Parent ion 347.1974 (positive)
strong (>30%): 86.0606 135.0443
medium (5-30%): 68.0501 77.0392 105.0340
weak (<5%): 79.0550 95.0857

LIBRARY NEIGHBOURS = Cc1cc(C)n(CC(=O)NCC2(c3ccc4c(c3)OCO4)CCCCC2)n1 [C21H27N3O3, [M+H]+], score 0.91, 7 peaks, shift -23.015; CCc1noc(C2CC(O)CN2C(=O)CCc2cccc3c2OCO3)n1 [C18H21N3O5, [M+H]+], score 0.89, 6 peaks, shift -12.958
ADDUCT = [M+H]+
CANDIDATE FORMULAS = C19H26N2O4 (+2.5 ppm), C17H28F2N2OS (+3.1 ppm), C12H23FN8O3 (+7.0 ppm), C24H26O2 (-9.1 ppm), C16H28ClFN4O (-9.9 ppm); 39 CHNOPSFCl formulas within 10 ppm
FORMULA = C19H26N2O4
PRECURSOR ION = C19H27N2O4+
SMILES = O=C(NCC1(c2ccc3c(c2)OCO3)CCCCC1)C1CC(O)CN1
NAME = (2R,4S)-N-{[1-(1,3-dioxaindan-5-yl)cyclohexyl]methyl}-4-hydroxypyrrolidine-2-carboxamide
INSTRUMENT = Bruker timsTOF Pro 2
COLLISION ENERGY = 60 eV
CCS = 186.1
